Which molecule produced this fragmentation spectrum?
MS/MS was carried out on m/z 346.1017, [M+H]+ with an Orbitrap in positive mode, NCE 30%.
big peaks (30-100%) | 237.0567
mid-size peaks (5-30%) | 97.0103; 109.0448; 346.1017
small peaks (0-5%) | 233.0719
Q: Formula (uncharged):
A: C17H16FN3O2S
Q: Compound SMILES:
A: Cc1cnc2c(c1SCc1ccccc1F)c(=O)n(C)c(=O)n2C
